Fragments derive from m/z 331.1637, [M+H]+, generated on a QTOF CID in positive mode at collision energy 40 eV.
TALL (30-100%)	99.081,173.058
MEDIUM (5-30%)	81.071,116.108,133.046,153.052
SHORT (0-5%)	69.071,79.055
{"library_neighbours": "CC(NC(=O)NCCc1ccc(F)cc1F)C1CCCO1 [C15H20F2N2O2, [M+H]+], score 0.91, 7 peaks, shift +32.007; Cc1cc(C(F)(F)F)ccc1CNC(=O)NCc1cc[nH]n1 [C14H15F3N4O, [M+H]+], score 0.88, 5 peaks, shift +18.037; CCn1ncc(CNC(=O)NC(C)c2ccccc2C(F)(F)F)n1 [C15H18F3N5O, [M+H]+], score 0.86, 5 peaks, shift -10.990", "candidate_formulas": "C16H21F3N2O2 (+2.8 ppm), C10H24ClFN6O3 (-5.5 ppm), C13H25F3N2O2S (-7.5 ppm); 45 CHNOPSFCl formulas within 10 ppm", "formula": "C16H21F3N2O2", "fragments": "173.058 C9H8F3+, 116.108 C6H14NO+, 99.081 C6H11O+, 81.071 C6H9+", "groups": "urea, benzene ring, trifluoromethyl", "smiles": "CC(NC(=O)NCC1CCOCC1)c1ccc(C(F)(F)F)cc1"}
